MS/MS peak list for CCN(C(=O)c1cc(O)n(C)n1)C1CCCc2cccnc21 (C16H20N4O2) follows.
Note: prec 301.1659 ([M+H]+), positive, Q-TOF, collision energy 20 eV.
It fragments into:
strong (>30%): 132.0815 [C9H10N+] 170.0931 [C7H12N3O2+]
medium (5-30%): 125.0351 [C5H5N2O2+] 301.1663 [C16H21N4O2+]
weak (<5%): 256.1089 [C14H14N3O2+]
Ion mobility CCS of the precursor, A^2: 170.5
